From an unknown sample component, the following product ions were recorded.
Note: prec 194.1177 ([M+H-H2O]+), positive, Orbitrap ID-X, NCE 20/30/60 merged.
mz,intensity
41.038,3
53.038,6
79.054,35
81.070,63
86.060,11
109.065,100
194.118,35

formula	C11H17NO3
smiles	O=C(O)C1CCCCC1N1CCCC1=O
